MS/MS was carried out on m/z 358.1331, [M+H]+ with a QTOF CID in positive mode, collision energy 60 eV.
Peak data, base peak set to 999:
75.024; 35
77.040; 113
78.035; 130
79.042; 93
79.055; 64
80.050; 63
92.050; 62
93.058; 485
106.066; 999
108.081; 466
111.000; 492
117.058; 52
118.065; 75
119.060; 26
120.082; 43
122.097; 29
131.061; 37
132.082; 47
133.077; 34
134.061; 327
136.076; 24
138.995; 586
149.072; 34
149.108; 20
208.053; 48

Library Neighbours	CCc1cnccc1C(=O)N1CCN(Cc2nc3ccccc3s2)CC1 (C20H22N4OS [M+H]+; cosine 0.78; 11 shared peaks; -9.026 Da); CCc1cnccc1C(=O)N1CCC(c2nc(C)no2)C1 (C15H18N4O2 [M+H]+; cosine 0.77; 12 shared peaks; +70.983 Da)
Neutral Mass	357.1244
Candidate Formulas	C14H23ClF3N3S (+1.4 ppm), C10H22ClFN7O2P (+3.7 ppm), C19H20ClN3O2 (+4.0 ppm), C20H21FNO2P (-10.0 ppm); 72 CHNOPSFCl formulas within 10 ppm
Formula	C19H20ClN3O2
Precursor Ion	C19H21ClN3O2+
Fragments	138.995 C7H4ClO+; 111.000 C6H4Cl+; 108.081 C7H10N+; 106.066 C7H8N+; 93.058 C6H7N+
Diagnostic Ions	77.040 = phenyl
Groups	amide, benzene ring, pyridine, piperazine, aryl chloride
Smiles	O=C(c1ccncc1CC)N1CCN(C(=O)c2cccc(Cl)c2)CC1
